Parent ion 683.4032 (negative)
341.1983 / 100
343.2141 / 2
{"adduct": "[2M-H]-", "formula": "C19H26N4O2", "fragments": "341.1983 C19H25N4O2-", "rdbe": "9", "instrument": "Bruker timsTOF Pro 2", "collision_energy": "60 eV", "ccs": "262.4"}
